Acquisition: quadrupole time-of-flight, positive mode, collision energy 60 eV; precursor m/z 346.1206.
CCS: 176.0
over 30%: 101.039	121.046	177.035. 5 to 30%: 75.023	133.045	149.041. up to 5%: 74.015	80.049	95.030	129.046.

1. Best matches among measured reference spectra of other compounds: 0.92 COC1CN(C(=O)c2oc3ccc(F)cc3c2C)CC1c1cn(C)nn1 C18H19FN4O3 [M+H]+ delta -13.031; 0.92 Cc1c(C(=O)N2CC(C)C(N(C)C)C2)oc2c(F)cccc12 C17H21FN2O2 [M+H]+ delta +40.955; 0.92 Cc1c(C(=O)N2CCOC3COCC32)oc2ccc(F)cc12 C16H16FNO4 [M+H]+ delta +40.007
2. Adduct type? [M+H]+
3. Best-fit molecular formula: C17H16FN3O4
4. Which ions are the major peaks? 177.035 C10H6FO2+, 149.041 C9H6FO+, 133.045 C9H6F+, 121.046 C8H6F+
5. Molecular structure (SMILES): Cc1c(C(=O)NC2COCC2Oc2cn[nH]c2)oc2ccc(F)cc12
